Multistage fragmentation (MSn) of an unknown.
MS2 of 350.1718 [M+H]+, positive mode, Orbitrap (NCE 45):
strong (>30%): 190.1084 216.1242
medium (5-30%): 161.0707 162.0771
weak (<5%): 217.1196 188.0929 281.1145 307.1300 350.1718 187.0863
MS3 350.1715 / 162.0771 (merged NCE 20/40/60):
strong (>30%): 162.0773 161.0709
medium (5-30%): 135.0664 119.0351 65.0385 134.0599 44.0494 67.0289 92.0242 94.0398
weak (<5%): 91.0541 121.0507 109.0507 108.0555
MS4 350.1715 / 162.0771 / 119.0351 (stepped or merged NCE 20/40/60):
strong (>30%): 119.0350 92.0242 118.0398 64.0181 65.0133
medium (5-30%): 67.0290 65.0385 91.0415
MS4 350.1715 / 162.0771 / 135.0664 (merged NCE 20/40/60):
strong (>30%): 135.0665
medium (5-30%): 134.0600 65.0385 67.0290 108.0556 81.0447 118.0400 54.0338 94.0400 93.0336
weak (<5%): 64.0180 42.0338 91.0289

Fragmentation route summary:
C18H20N7O+, minus C11H12N2O gives C7H8N5+, minus C2H5N gives C5H3N4+
C18H20N7O+, minus C11H12N2O gives C7H8N5+, minus CHN gives C6H7N4+
Which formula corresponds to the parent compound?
C18H19N7O
Structural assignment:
c12ccccc1oc(N1CCN(c3ncnc4c3ncn4CC)CC1)n2
